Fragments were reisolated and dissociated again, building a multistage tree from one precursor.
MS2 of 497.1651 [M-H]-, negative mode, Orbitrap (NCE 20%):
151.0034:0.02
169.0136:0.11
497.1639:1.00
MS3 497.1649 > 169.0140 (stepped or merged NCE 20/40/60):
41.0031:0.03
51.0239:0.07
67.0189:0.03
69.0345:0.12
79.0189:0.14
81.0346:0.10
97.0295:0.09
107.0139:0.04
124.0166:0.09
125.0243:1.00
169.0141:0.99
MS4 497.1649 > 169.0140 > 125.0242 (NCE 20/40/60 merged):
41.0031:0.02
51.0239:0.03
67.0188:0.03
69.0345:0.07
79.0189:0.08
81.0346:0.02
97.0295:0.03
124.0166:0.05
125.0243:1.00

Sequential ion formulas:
C23H29O12- -(C16H24O7)-> C7H5O5- -(CO2)-> C6H5O3-
Identify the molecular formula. C23H30O12. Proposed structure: CC(C)(O)C1CC=C(C(=O)OCC2OC(Oc3c(O)cc(C(=O)O)cc3O)C(O)C(O)C2O)CC1. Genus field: Eucalyptus.
